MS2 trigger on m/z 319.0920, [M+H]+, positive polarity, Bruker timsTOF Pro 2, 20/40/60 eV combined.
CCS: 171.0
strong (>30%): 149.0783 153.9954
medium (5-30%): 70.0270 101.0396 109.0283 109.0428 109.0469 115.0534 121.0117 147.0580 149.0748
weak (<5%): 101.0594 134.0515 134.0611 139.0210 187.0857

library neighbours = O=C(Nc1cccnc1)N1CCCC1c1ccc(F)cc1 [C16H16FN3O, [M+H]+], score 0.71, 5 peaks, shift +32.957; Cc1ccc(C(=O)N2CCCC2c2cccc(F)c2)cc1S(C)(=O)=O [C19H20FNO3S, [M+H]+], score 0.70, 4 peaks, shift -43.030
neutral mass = 318.0838
formula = C16H15FN2O2S
smiles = NC(=O)c1csc(C(=O)NC(c2ccc(F)cc2)C2CC2)c1
